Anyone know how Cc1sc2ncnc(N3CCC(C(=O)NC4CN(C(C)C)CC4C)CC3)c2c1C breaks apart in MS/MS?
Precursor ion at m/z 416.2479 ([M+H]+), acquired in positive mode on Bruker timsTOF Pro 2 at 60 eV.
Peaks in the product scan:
large (above 30% of base peak) at m/z 192.0598 [C9H10N3S+].
medium (5-30%) at m/z 84.0810 [C5H10N+],163.0329 [C8H7N2S+],180.0597 [C8H10N3S+],218.0756 [C11H12N3S+],246.1067 [C13H16N3S+],274.1019 [C14H16N3OS+].
small (below 5%) at m/z 82.0654 [C5H8N+],126.1278 [C8H16N+],179.0506,244.0901 [C13H14N3S+],256.0918 [C14H14N3S+],273.1175 [C14H17N4S+].
Collision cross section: 196.3
